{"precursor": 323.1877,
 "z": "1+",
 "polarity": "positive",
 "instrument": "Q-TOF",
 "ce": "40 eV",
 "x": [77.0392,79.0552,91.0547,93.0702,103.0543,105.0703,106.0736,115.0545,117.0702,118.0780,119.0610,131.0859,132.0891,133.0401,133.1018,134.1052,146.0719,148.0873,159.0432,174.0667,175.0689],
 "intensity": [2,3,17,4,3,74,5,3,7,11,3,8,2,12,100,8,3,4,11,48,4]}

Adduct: [M+H]+
Formula: C19H22N4O
Smiles: CC(C)c1ccc(CNC(=O)c2c[nH]cc2-c2cnn(C)c2)cc1
